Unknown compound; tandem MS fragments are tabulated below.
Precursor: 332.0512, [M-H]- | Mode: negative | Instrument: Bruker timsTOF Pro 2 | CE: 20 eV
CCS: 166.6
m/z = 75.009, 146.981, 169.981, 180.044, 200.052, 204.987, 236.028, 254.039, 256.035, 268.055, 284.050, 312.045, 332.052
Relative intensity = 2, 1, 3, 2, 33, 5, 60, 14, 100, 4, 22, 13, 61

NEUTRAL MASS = 333.0579
PRECURSOR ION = C14H13ClF2NO4-
FRAGMENTS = 284.050 C13H12ClFNO3-, 256.035 C12H9ClF2NO-, 236.028 C12H8ClFNO-
FORMULA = C14H14ClF2NO4
RDBE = 7
GROUPS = carboxylic acid; amide; methoxy; benzene ring; pyrrolidine; aryl fluoride; aryl chloride
SMILES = COCC1(C(=O)O)CCCN1C(=O)c1ccc(F)c(Cl)c1F
